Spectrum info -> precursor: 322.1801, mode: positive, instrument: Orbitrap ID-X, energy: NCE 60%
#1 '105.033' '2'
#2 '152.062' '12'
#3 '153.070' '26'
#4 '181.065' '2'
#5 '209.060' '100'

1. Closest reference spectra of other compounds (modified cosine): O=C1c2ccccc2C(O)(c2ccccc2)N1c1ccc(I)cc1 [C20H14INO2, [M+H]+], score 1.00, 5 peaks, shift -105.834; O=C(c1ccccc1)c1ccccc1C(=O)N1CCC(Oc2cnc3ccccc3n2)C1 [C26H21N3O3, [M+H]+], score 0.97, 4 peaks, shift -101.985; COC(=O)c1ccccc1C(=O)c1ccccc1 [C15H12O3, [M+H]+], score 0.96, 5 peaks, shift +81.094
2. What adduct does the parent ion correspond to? [M+H]+
3. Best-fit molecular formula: C21H23NO2
4. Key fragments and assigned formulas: 209.060 C14H9O2+; 153.070 C12H9+; 152.062 C12H8+
5. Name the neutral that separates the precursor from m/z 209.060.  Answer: C7H15N
6. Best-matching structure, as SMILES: c1cccc2c1C(O)(c1ccccc1)N(C1CCC(C)CC1)C2=O
